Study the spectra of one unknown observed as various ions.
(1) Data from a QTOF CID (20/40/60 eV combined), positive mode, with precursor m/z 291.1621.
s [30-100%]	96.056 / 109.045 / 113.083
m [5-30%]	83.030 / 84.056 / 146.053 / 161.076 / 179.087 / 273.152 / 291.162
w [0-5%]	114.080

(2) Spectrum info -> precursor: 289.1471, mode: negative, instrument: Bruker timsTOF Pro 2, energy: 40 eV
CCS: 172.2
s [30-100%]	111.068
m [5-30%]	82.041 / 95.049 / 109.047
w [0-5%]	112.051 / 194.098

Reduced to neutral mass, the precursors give 290.1548 from 291.1621 as [M+H]+; 290.1544 from 289.1471 as [M-H]-.
Formula: C15H19FN4O
Fragments: from the [M-H]- precursor, 111.068 C4H7N4-, 109.047 C7H6F-, 95.049 C6H7O-, 82.041 C3H4N3-
Name: 4-(3-fluorophenyl)-3-methyl-N-[(5-methyl-1H-1,2,4-triazol-3-yl)methyl]butanamide
Smiles: Cc1nc(CNC(=O)CC(C)Cc2cccc(F)c2)n[nH]1
